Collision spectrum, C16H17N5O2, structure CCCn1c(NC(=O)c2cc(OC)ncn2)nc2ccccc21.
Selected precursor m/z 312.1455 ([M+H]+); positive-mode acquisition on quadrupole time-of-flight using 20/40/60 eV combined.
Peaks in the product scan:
312.147:100[C16H18N5O2+] 202.098:41[C11H12N3O+] 160.051:58[C8H6N3O+] 132.056:7[C7H6N3+] 111.056:12[C5H7N2O+] 105.045:2 70.029:3
CCS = 172.0
